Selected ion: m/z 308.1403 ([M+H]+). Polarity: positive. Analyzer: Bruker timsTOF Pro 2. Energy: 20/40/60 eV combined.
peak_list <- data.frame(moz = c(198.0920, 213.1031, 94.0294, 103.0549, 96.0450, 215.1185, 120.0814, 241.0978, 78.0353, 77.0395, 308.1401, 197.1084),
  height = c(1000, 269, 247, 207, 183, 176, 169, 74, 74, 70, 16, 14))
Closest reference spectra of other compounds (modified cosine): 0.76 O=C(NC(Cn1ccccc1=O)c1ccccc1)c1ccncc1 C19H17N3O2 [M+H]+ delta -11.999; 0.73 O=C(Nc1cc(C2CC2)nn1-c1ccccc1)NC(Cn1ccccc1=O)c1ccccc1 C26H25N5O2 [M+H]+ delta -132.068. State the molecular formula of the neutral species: C18H17N3O2. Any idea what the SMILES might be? O=C(NC(Cn1ccccc1=O)c1ccccc1)c1ccc[nH]1. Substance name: N-[2-(2-oxo-1,2-dihydropyridin-1-yl)-1-phenylethyl]-1H-pyrrole-2-carboxamide.
